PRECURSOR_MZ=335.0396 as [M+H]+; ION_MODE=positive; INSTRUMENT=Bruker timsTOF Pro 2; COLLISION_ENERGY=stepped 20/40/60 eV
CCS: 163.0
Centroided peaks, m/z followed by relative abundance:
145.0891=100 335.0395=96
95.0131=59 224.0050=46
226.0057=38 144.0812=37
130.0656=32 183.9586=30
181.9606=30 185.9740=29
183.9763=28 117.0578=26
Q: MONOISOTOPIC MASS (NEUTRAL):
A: 334.0317
Q: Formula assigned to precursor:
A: C15H16BrN2O2+
Q: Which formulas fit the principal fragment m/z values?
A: 183.9763 C7H7BrN+, 181.9606 C7H5BrN+, 145.0891 C10H11N+, 144.0812 C10H10N+, 130.0656 C9H8N+, 117.0578 C8H7N+, 95.0131 C5H3O2+
Q: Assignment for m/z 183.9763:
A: C7H7BrN+
Q: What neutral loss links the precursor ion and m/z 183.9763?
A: C8H9NO2
Q: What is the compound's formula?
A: C15H15BrN2O2
Q: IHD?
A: 9
Q: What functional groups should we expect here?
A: amide; aniline nitrogen; benzene ring; pyrrolidine; furan; aryl bromide
Q: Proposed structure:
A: c1cccc(N2CCC(NC(=O)c3ccco3)C2)c1Br
